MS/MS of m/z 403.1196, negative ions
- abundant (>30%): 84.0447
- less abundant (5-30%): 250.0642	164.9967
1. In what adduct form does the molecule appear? [M+Cl]-
2. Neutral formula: C18H25ClN2O4
3. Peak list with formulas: 250.0642 C13H13ClNO2-
4. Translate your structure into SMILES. c1cc(C(=O)NC(CC(C)C)C(=O)NCCCC(=O)OC)ccc1Cl
5. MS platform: Orbitrap ID-X
6. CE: NCE 60%
